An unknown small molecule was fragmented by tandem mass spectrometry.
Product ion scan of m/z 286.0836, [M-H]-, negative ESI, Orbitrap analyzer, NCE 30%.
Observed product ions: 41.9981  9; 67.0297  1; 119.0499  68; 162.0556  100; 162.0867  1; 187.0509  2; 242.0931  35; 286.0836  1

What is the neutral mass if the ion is [M-H]-? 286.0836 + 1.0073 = 287.0909 Da.
5 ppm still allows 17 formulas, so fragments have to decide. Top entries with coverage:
C14H13N3O4 +0.9 ppm, 100%
C7H19ClN5O3P -1.8 ppm, 100%
C9H14ClN7O2 +3.9 ppm, 100%
Candidate C14H13N3O4 preferred (+0.9 ppm, RDBE 10); candidates such as C9H14ClN7O2 achieve the same coverage only with more heteroatom kinds.
Explained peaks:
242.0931 C13H12N3O2-, loss of carbon dioxide (CO2)
162.0556 C9H8NO2-, loss of C5H4N2O2
119.0499 C8H7O-, loss of C6H5N3O3
41.9981 CNO-, loss of C13H12N2O3; cyanate
Structural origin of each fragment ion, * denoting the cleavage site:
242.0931 *Cn1ccc(NC(=O)c2ccc3c(c2)CCO3)n1
162.0556 *NC(=O)c1ccc2c(c1)CCO2
119.0499 *c1ccc2c(c1)CCO2
What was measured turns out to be O=C(O)Cn1ccc(NC(=O)c2ccc3c(c2)CCO3)n1, i.e. C14H13N3O4.
